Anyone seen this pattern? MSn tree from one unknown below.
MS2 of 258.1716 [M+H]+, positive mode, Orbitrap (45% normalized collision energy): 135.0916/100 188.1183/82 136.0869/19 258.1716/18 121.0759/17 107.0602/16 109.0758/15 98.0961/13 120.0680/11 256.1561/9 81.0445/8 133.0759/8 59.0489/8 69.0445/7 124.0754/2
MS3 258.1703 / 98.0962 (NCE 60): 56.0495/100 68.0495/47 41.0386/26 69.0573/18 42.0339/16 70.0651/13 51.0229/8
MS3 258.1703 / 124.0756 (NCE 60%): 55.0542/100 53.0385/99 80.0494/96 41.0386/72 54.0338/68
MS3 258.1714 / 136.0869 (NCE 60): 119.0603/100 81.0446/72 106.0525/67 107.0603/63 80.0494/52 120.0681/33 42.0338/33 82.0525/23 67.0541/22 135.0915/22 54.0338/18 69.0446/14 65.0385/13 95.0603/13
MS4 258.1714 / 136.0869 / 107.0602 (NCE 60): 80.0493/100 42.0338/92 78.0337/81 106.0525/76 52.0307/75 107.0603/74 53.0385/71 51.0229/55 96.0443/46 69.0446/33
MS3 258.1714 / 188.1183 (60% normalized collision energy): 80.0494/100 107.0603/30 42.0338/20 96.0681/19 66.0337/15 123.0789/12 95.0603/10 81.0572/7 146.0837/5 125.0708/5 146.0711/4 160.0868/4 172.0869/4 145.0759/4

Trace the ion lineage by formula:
C14H20N5+, minus C7H10N2 gives C7H10N3+, minus CH3N gives C6H7N2+
C14H20N5+, minus C3H6N2 gives C11H14N3+
Elemental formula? C14H19N5
What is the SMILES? Cc1cnc(C)c(N2CCC(c3ncc[nH]3)CC2)n1
